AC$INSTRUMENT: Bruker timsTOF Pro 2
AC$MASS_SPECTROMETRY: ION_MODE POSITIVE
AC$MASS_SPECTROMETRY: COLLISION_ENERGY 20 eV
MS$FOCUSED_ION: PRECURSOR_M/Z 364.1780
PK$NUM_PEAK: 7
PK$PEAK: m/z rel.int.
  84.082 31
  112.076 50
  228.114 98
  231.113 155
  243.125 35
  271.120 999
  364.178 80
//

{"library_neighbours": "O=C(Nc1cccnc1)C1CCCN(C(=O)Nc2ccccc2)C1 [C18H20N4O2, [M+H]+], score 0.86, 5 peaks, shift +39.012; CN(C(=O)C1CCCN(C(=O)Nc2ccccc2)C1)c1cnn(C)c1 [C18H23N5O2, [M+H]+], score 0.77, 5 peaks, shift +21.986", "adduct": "[M+H]+", "candidate_formulas": "C20H21N5O2 (+3.3 ppm), C15H27FN3O4P (-4.4 ppm), C15H21F4N5O (+6.9 ppm), C17H27F2NO3S (+7.6 ppm), C15H29F4NS2 (+8.2 ppm); 54 CHNOPSFCl formulas within 10 ppm", "formula": "C20H21N5O2", "precursor_ion": "C20H22N5O2+", "fragments": "271.120 C14H15N4O2+, 243.125 C13H15N4O+, 231.113 C13H15N2O2+, 228.114 C13H14N3O+, 112.076 C6H10NO+, 84.082 C5H10N+", "diagnostic_ions": "84.082 = tetrahydropyridinium (piperidine type)", "smiles": "O=C(Nc1ccc2[nH]ncc2c1)C1CCCN(C(=O)Nc2ccccc2)C1"}
